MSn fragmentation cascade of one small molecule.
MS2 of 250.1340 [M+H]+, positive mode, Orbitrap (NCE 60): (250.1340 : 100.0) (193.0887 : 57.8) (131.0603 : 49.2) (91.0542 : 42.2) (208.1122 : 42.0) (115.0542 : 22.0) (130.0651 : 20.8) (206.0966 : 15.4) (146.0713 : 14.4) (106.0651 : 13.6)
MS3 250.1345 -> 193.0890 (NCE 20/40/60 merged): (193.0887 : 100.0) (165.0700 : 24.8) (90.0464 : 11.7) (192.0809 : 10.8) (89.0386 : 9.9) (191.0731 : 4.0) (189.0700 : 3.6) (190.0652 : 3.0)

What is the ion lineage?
C16H16N3+ -(C2H5N2)-> C14H11N+
Question: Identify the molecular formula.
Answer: C16H15N3
Question: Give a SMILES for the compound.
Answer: NC1=NCC2c3ccccc3Cc3ccccc3N12
Question: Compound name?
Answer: epinastine
